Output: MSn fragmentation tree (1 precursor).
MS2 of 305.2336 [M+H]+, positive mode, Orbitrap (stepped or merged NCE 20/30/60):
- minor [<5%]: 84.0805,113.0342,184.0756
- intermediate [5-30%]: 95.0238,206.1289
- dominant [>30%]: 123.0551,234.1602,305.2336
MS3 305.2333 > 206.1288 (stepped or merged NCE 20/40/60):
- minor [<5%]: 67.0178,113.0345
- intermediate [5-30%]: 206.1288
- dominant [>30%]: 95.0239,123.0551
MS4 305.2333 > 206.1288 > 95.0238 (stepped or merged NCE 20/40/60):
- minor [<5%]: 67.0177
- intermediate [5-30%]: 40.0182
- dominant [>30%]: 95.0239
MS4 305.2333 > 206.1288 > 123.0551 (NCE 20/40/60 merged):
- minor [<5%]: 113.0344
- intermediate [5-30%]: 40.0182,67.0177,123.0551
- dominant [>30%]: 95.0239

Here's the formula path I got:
C17H29N4O+ -(C6H13N)-> C11H16N3O+ -(C7H13N)-> C4H3N2O+
C17H29N4O+ -(C6H13N)-> C11H16N3O+ -(C5H9N)-> C6H7N2O+
1. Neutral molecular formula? C17H28N4O
2. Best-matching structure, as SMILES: CCn1nccc1C(=O)N1CCCCC1CCN1CCCC1
3. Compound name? 1-(1-ETHYL-1H-PYRAZOLE-5-CARBONYL)-2-[2-(PYRROLIDIN-1-YL)ETHYL]PIPERIDINE
